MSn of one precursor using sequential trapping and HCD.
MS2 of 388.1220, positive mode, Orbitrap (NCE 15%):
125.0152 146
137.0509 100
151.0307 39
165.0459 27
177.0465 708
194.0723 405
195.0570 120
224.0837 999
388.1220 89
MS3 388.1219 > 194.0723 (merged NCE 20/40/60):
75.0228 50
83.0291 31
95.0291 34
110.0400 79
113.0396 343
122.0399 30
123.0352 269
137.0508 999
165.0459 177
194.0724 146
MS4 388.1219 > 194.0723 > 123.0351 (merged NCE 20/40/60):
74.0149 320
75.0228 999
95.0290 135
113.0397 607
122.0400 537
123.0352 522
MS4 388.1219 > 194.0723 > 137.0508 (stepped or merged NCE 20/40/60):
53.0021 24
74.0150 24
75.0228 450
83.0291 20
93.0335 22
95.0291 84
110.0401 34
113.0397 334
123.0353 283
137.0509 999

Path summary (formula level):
C20H20ClFN3O2+ -(C11H11ClO)-> C9H9FN3O+ -(C2H3NO)-> C7H6FN2+
{"adduct": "[M+H]+", "formula": "C20H19ClFN3O2", "smiles": "Fc1ccc(-c2noc(CNC3(Cc4ccc(Cl)cc4)CCOC3)n2)cc1"}
